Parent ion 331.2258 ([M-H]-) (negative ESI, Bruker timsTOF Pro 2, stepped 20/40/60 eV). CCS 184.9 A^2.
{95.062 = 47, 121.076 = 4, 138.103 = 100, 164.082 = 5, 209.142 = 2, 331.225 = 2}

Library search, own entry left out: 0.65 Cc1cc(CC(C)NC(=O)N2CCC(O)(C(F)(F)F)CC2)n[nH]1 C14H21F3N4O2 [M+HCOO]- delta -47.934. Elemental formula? C17H28N6O. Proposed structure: CCc1nn(C)c(CC)c1CNC(=O)NC(C)Cc1cc(C)[nH]n1.
